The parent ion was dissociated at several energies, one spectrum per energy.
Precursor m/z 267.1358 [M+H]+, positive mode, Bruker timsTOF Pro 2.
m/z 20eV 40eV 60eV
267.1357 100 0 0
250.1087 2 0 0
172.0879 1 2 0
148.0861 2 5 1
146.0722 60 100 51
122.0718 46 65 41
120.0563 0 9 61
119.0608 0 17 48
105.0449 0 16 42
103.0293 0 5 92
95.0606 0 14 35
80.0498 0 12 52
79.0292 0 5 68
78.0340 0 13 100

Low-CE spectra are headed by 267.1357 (C14H15N6+); high-CE spectra are headed by 78.0340 (C5H4N+).
Formula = C14H14N6
Name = 2-[4-(pyrimidin-2-yl)piperazin-1-yl]pyridine-3-carbonitrile
Smiles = N#Cc1cccnc1N1CCN(c2ncccn2)CC1
